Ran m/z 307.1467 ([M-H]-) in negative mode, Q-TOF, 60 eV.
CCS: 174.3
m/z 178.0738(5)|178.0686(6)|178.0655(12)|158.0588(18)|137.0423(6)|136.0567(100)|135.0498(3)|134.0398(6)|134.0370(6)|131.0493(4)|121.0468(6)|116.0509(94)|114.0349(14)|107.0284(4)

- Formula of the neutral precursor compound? C16H21FN2O3
- What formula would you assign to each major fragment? 136.0567 C8H7FN-, 116.0509 C8H6N-, 114.0349 C8H4N-
- Rings/DBs: 7
- Candidate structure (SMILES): O=C(CC1CCCCC(=O)N1)NCc1ccc(CO)c(F)c1
